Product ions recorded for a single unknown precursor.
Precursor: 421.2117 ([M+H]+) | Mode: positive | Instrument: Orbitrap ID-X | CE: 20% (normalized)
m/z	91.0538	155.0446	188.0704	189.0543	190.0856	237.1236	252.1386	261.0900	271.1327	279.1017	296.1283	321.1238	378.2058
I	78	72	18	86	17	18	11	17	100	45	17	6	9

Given [M+H]+, one obtains M = 421.2117 - 1.0073 = 420.2044 Da.
Against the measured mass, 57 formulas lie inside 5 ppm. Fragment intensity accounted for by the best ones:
C15H26F2N8O4 -0.2 ppm, 96%
C20H29ClN6O2 +0.9 ppm, 100%
C25H28N2O4 -1.2 ppm, 100%
Fragment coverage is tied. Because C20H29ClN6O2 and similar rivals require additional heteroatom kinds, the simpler C25H28N2O4 is chosen (-1.2 ppm; RDBE 13).
Top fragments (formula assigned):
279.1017 C18H15O3+, loss of C7H14N2O
271.1327 C17H19O3+, loss of C8H10N2O
261.0900 C18H13O2+, loss of C7H16N2O2
237.1236 C12H17N2O3+, loss of C13H12O
190.0856 C11H12NO2+, loss of C14H17NO2
189.0543 C11H9O3+, loss of C14H20N2O
188.0704 C11H10NO2+, loss of C14H19NO2
155.0446 C6H7N2O3+, loss of C19H22O
91.0538 C7H7+, loss of C18H22N2O4; benzyl/tropylium
Parts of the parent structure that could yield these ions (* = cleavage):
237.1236 *C1NC(=O)NC(C)=C1C(=O)OC1CCCC1C
155.0446 *OC(=O)C1=C(C)NC(=O)NC1*
91.0538 *Cc1ccccc1
Matched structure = 2-methylcyclopentyl 4-[2-(benzyloxy)phenyl]-6-methyl-2-oxo-1,2,3,4-tetrahydropyrimidine-5-carboxylate, C25H28N2O4, CC1=C(C(=O)OC2CCCC2C)C(c2ccccc2OCc2ccccc2)NC(=O)N1
